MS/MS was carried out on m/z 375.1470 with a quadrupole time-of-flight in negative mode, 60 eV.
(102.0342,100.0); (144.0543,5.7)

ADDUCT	[M-H]-
FORMULA	C21H20N4O3
GROUPS	amide; benzene ring; morpholine
SMILES	c1cccc2ncc(C(=O)Nc3ccc(C)c(C(=O)N4CCOCC4)c3)nc12
